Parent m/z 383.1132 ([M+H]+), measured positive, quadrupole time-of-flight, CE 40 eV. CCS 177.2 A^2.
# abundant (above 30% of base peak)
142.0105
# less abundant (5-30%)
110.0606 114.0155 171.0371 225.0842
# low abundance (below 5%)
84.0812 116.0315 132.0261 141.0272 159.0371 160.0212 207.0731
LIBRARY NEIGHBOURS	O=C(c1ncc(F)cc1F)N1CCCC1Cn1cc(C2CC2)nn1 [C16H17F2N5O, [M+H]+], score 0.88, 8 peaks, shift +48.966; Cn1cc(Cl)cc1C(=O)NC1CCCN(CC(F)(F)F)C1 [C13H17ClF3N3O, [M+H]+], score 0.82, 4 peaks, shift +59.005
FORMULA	C17H14F4N4O2
FRAGMENTS	114.0155 C5H2F2N+; 110.0606 C6H8NO+
RDBE	11
SMILES	c1(F)cnc(C(=O)NC2CCCN(C(=O)c3ncc(F)cc3F)C2)c(F)c1
